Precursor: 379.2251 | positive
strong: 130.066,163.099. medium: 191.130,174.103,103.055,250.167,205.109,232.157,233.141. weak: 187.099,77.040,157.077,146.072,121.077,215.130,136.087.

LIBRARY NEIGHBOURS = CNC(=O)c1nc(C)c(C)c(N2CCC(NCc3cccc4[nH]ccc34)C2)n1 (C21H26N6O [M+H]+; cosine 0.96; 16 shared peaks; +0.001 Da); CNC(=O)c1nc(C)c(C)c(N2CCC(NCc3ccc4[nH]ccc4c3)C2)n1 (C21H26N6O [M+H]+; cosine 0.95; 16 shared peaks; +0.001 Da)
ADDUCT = [M+H]+
FORMULA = C21H26N6O
FRAGMENTS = 191.130 C10H15N4+, 163.099 C8H11N4+, 130.066 C9H8N+
DIAGNOSTIC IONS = 77.040 = phenyl
GROUPS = amide, secondary amine, benzene ring, indole, pyrrolidine, pyrimidine
SMILES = CNC(=O)c1nc(C)c(C)c(N2CCC(NCc3cccc4cc[nH]c34)C2)n1
INSTRUMENT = Bruker timsTOF Pro 2
COLLISION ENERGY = 60 eV
CCS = 190.6
